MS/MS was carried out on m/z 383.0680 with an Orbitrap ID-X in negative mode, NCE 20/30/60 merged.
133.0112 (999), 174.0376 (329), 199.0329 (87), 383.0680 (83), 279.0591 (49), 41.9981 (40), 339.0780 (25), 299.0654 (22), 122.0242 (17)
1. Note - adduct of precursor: [M-H]-
2. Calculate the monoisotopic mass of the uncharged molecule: 384.0755
3. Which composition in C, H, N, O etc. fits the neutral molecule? C17H15F3N2O3S
4. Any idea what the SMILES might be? Cc1nc(-c2ccccc2)c(C(=O)N2CC(C(=O)O)C(C(F)(F)F)C2)s1
